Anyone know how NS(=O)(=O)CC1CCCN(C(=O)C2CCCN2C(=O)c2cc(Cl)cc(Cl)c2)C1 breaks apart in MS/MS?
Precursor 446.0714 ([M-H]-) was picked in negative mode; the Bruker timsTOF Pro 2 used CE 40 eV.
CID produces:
>30%: 269.0037; 79.9807 [H2NO2S-]; 177.0691; 446.0731 [C18H22Cl2N3O4S-]; 410.0923 [C18H21ClN3O4S-]; 79.9779; 225.0624 | 5-30%: 179.0069; 179.1492 | <5%: 143.1069; 166.9309
